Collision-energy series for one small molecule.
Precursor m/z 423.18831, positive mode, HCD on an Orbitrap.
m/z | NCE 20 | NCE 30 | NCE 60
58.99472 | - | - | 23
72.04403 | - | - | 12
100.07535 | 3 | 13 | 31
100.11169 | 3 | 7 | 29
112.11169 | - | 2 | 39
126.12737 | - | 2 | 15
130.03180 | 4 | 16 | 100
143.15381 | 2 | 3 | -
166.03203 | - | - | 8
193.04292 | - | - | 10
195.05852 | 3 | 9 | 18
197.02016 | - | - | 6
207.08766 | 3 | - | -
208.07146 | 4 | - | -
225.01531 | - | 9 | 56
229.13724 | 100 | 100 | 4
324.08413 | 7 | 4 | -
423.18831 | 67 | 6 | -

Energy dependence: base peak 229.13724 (C11H21N2OS+) at low CE -> 130.03180 (C5H8NOS+) at high CE.
ADDUCT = [M+H]+
FRAGMENTS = 229.13724 C11H21N2OS+; 225.01531 C9H9N2OS2+; 195.05852 C9H11N2OS+; 130.03180 C5H8NOS+; 126.12737 C8H16N+; 112.11169 C7H14N+; 100.11169 C6H14N+; 100.07535 C5H10NO+
FORMULA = C20H30N4O2S2
SMILES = Cc1sc2nc(CSC(C)C(=O)NCCN3CCCC(C)C3)[nH]c(=O)c2c1C
